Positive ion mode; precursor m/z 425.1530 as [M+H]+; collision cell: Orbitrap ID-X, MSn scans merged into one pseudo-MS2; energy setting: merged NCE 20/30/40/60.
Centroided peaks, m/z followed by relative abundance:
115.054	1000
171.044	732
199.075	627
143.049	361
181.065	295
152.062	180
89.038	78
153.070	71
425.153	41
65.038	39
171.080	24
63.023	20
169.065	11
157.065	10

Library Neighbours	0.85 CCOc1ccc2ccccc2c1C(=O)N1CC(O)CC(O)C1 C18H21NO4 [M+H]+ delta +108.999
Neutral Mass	424.1457
Candidate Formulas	C17H23F3N2O7 (0.0 ppm), C23H24N2O4S (+0.1 ppm), C22H29ClO4S (-4.2 ppm); 107 CHNOPSFCl formulas within 5 ppm
Formula	C23H24N2O4S
Fragments	199.075 C13H11O2+, 171.044 C11H7O2+, 115.054 C9H7+
Smiles	O=C(Nc1ccc(N2CCCCS2(=O)=O)cc1)c1c(OCC)ccc2ccccc12
